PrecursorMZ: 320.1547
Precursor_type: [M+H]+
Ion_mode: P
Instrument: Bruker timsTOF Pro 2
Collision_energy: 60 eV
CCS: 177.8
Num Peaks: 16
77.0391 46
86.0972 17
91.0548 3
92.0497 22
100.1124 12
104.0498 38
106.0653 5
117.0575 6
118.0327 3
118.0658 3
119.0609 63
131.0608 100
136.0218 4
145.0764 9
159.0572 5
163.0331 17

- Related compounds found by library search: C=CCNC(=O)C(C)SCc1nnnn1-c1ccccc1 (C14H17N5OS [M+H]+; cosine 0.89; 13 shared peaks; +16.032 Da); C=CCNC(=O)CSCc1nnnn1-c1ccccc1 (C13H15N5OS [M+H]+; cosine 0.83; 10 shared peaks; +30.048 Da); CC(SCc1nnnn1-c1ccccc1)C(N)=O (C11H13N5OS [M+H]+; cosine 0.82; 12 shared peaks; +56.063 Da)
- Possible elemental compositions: C15H21N5OS (+2.3 ppm), C12H19F6N3 (-2.8 ppm), C14H26ClN3OS (-3.4 ppm), C7H17F4N9O (-5.6 ppm), C10H21F4N5S (+6.4 ppm); 32 CHNOPSFCl formulas within 10 ppm
- Elemental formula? C15H21N5OS
- What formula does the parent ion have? C15H22N5OS+
- Which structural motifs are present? amide; thioether; benzene ring
- SMILES: CC(C)CNC(=O)C(C)SCc1nnnn1-c1ccccc1
